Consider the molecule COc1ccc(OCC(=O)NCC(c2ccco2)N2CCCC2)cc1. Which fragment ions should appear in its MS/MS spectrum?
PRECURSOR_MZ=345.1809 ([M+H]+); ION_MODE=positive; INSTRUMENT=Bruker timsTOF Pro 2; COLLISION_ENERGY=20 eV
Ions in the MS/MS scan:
72.081 : 2 C4H10N+; 110.061 : 6 C6H8NO+
122.061 : 8 C7H8NO+; 137.060 : 5 C8H9O2+
150.056 : 3 C8H8NO2+; 151.063 : 9 C8H9NO2+
217.087 : 3; 246.114 : 5 C14H16NO3+
274.108 : 100 C15H16NO4+; 345.182 : 15 C19H25N2O4+
Collision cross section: 186.8
